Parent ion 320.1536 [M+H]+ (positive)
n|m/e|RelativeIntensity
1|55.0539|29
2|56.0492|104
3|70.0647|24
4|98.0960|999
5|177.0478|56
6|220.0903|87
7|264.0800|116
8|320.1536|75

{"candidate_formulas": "C15H21N5OS (-1.1 ppm), C16H27Cl2NO (-2.0 ppm), C11H24ClF2N3O3 (-3.5 ppm), C17H22ClN3O (+3.7 ppm), C12H22FN5O2S (-4.7 ppm); 17 CHNOPSFCl formulas within 5 ppm", "formula": "C15H21N5OS", "precursor_ion": "C15H22N5OS+", "diagnostic_ions": "70.0647 = pyrrolinium (proline/pyrrolidine immonium)", "groups": "methoxy; tertiary amine; thioether; benzene ring; pyrrolidine", "smiles": "C1CCN(CCSc2nnc(-c3ccc(OC)cc3)n2N)C1", "instrument": "Orbitrap ID-X", "collision_energy": "merged NCE 20/30/60"}
